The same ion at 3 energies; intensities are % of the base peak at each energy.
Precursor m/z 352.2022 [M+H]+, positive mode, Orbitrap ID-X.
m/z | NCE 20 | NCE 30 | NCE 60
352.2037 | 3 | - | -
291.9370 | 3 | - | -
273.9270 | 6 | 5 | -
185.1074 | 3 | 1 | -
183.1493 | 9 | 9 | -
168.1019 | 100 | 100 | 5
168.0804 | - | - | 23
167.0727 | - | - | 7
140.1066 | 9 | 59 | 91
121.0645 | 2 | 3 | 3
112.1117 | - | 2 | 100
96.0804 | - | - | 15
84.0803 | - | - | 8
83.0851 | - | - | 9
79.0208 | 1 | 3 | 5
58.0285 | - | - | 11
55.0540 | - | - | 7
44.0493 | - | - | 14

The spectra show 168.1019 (C9H14NO2+) as the strongest signal at low energy, with 112.1117 (C7H14N+) taking its place at high energy.
Formula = C21H25N3O2
Smiles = O=C(CN1CCCCCCC1=O)NC(c1ccccc1)c1ccccn1
